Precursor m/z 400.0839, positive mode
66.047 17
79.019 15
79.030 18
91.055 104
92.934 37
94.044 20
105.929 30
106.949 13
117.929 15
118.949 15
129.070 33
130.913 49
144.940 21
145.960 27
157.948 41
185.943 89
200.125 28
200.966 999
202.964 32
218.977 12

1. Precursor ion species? [M+H]+
2. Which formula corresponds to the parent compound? C17H20BrF2N3O
3. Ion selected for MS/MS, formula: C17H21BrF2N3O+
4. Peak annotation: 200.966 C6H6BrN2O+; 185.943 C5H3BrN2O+; 157.948 C4H3BrN2+; 129.070 C10H9+
5. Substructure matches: amide, benzene ring, pyrazole, aryl bromide
6. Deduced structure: CCc1n[nH]c(C(=O)N(C)C(CCc2ccccc2)C(F)F)c1Br
7. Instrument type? Bruker timsTOF Pro 2
8. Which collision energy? 60 eV
9. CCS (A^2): 174.7
